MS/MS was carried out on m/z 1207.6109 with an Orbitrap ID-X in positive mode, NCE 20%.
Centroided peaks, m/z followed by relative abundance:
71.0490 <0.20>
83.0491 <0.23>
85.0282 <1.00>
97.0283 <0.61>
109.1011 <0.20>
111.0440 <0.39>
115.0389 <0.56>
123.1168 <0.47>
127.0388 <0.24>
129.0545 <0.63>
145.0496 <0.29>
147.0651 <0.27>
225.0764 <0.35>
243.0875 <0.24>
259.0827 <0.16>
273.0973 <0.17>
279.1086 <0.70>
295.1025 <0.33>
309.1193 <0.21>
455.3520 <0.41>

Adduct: [M+H]+
Formula: C58H94O26
Smiles: CC(C)=CC1CC(C)(O)C2C3CCC4C5(C)CCC(OC6OCC(O)C(OC7OC(COC8OC(CO)C(O)C(O)C8O)C(O)C(O)C7OC7OCC(O)C(O)C7O)C6OC6OC(C)C(O)C(O)C6O)C(C)(C)C5CCC4(C)C34COC2(C4)O1
Name: Jujuboside A
Main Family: Rhamnaceae
